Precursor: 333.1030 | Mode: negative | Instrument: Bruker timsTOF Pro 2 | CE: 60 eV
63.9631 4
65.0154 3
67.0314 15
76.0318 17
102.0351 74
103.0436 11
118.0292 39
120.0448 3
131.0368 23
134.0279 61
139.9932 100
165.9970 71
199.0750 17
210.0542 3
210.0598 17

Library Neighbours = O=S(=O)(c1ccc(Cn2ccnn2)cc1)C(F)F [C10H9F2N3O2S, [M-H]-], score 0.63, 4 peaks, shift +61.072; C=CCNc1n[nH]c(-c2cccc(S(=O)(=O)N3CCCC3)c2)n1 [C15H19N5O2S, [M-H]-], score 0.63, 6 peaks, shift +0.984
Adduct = [M-H]-
Candidate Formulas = C15H18N4O3S (+0.9 ppm), C10H25Cl2N4O2P (+3.2 ppm), C17H19ClN2O3 (+5.6 ppm), C12H19ClF4N2O2 (+9.5 ppm); 77 CHNOPSFCl formulas within 10 ppm
Formula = C15H18N4O3S
Groups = amide; sulfonamide; benzene ring; pyrrolidine; pyrazole
Smiles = O=C(NCc1ccc(S(=O)(=O)N2CCCC2)cc1)c1cc[nH]n1
